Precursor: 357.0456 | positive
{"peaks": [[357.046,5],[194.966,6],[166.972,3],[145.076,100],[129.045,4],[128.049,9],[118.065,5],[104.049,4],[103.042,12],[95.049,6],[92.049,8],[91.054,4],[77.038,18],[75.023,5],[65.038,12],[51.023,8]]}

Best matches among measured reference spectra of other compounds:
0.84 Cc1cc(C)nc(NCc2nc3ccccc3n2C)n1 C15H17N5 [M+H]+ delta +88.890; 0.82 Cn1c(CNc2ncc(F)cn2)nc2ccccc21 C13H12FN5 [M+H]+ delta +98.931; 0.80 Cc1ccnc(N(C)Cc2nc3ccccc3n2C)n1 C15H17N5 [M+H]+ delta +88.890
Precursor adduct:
[M+H]+
What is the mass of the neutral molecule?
356.0386
Formula:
C18H13ClN2O2S
Which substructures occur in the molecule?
ester, benzene ring, thiophene, imidazole, aryl chloride
Proposed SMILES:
c12ccccc1c(Cl)c(C(=O)OCc1nc3ccccc3n1C)s2
Which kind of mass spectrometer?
Orbitrap ID-X, MSn scans merged into one pseudo-MS2
CE:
NCE 20/30/40/60 merged
